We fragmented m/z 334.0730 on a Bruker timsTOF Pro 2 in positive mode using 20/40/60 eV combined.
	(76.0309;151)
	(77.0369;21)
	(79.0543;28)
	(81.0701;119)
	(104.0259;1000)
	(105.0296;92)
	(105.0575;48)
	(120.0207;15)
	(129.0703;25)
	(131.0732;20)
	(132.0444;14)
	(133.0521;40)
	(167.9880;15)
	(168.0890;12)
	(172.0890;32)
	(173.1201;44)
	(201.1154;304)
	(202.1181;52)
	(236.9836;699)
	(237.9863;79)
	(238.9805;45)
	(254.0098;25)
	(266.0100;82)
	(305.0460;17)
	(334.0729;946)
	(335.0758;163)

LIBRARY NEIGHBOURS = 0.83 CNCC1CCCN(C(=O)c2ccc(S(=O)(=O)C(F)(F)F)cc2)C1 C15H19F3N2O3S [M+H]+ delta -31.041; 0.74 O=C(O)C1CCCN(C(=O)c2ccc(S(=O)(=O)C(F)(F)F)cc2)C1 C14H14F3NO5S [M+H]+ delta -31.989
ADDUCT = [M+H]+
NEUTRAL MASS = 333.0646
FORMULA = C14H14F3NO3S
FRAGMENTS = 266.0100 C9H7F3NO3S+; 236.9836 C8H4F3O3S+; 201.1154 C13H15NO+; 173.1201 C12H15N+; 105.0575 C7H7N+; 104.0259 C7H4O+; 81.0701 C6H9+; 76.0309 C6H4+
SMILES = C=C1CCN(C(=O)c2ccc(S(=O)(=O)C(F)(F)F)cc2)CC1
NAME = 4-methylidene-1-(4-trifluoromethanesulfonylbenzoyl)piperidine
